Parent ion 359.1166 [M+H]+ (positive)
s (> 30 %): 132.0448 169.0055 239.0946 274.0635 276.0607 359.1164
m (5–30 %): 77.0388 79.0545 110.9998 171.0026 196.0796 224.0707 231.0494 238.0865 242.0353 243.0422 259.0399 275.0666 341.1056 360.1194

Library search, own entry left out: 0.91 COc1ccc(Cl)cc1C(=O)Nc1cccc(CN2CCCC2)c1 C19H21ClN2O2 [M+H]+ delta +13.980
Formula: C19H19ClN2O3
Precursor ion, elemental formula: C19H20ClN2O3+
Major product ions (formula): 274.0635 C15H13ClNO2+, 224.0707 C14H10NO2+, 169.0055 C8H6ClO2+, 132.0448 C8H6NO+, 77.0388 C6H5+
Assigned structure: COc1ccc(Cl)cc1C(=O)Nc1cccc(CN2CCCC2=O)c1
Instrument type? Bruker timsTOF Pro 2
CE: 20/40/60 eV combined
Collision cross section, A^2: 184.4
